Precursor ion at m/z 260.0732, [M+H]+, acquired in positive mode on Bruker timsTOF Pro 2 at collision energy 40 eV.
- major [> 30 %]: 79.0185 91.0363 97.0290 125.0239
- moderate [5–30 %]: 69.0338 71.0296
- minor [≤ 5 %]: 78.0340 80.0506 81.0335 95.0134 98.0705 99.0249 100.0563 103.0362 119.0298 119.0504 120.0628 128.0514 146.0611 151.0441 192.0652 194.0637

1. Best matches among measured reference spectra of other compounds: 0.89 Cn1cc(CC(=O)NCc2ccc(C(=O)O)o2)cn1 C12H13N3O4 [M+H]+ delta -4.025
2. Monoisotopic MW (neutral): 259.0656
3. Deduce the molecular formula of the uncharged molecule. C11H11F2NO4
4. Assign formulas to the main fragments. 192.0652 C10H10NO3+; 125.0239 C6H5O3+; 119.0298 C5H5F2O+; 97.0290 C5H5O2+; 91.0363 C4H5F2+; 81.0335 C5H5O+; 71.0296 C4H4F+; 69.0338 C4H5O+
5. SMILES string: CC1(C(=O)NCc2ccc(C(=O)O)o2)CC1(F)F
6. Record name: 5-{[(2,2-difluoro-1-methylcyclopropyl)formamido]methyl}furan-2-carboxylic acid
